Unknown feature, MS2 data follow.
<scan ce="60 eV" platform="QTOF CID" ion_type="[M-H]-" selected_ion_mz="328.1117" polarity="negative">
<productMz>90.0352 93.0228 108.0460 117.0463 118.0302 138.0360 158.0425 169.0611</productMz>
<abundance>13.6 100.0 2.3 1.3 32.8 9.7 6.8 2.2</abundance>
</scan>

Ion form [M-H]-; neutral M computed as 328.1117 + 1.0073 = 329.1190.
With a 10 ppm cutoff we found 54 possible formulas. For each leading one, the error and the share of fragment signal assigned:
C14H17F2N3O4 +0.8 ppm, 100%
C10H16FN9OS +2.2 ppm, 100%
C17H16FN3O3 +4.3 ppm, 100%
C14H20FN3O3S -6.0 ppm, 100%
C12H14F3N7O -6.7 ppm, 100%
Product-ion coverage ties C14H17F2N3O4 with C17H16FN3O3; formula assigned as C14H17F2N3O4 (+0.8 ppm, RDBE 7).
How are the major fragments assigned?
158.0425 C7H6F2NO-, loss of C7H10N2O3
138.0360 C7H5FNO-, loss of C7H11FN2O3
118.0302 C7H4NO-, loss of C7H12F2N2O3
90.0352 C6H4N-, loss of C8H12F2N2O4
Likely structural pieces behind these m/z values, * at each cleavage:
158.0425 *c1ccnc(OCC(F)F)c1
The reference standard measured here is N-(4-carbamoyloxan-4-yl)-2-(2,2-difluoroethoxy)pyridine-4-carboxamide, C14H17F2N3O4, NC(=O)C1(NC(=O)c2ccnc(OCC(F)F)c2)CCOCC1.
